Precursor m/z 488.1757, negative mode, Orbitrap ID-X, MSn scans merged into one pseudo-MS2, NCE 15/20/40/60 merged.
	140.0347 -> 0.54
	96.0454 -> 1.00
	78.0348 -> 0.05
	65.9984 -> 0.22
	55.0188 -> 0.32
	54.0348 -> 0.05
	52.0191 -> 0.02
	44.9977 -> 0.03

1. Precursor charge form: [M+HCOO]-
2. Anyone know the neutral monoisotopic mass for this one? 443.1776
3. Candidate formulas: C24H27ClFN3O2 (-0.2 ppm), C15H29F4NO9 (-0.8 ppm), C18H32Cl2FN3O4 (+4.8 ppm); 85 CHNOPSFCl formulas within 5 ppm
4. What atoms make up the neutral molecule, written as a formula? C24H27ClFN3O2
5. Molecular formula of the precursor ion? C25H28ClFN3O4-
6. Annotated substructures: amide, tertiary amine, benzene ring, piperidine, aryl fluoride, aryl chloride
7. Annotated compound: N-[(2-CHLORO-4-FLUOROPHENYL)METHYL]-2-[1-(PIPERIDINE-1-CARBONYL)-1,2,3,4-TETRAHYDROISOQUINOLIN-2-YL]ACETAMIDE
8. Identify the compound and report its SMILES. O=C(CN1CCc2ccccc2C1C(=O)N1CCCCC1)NCc1ccc(F)cc1Cl
